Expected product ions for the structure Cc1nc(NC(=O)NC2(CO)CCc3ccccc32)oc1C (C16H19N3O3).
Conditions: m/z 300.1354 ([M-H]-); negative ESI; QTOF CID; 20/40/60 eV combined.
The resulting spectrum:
low abundance, <5% | 77.0399 / 127.0540
abundant, >30% | 111.0562 / 130.0667 / 158.0599 / 188.0711
CCS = 174.5
